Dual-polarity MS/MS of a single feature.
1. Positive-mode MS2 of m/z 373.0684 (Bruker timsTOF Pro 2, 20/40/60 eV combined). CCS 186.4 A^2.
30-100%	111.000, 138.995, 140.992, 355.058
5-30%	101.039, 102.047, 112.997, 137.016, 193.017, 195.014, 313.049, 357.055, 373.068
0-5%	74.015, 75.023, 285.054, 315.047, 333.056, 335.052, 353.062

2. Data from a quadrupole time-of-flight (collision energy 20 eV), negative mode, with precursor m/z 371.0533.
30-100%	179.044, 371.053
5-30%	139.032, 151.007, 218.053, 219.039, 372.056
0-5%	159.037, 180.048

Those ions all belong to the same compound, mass 372.0611 from 373.0684 as [M+H]+, 372.0606 from 371.0533 as [M-H]-.
What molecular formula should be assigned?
C15H12ClF3N4O2
Note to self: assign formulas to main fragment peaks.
from the [M-H]- precursor, 179.044 C6H6F3N2O-, 151.007 C7H4ClN2-
Structure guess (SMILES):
c1(Cl)cccc(-c2nnc(Cn3cc(CCO)c(C(F)(F)F)n3)o2)c1
